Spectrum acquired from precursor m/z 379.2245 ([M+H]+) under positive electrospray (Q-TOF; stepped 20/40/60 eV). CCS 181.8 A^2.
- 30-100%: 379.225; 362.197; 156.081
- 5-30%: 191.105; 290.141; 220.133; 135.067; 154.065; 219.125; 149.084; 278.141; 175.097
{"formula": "C21H26N6O", "groups": "methoxy; primary amine; aniline nitrogen; benzene ring; pyridine; pyrrolidine; pyrimidine", "smiles": "COC1CC(CN)N(c2cc(NCCc3ccc4ncccc4c3)ncn2)C1"}
